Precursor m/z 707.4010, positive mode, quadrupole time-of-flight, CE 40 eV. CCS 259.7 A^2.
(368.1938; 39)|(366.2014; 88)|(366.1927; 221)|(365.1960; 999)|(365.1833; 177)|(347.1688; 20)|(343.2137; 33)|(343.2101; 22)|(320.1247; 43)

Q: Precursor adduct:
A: [2M+Na]+
Q: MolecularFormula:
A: C19H26N4O2
Q: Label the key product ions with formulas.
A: 365.1960 C19H26N4NaO2+
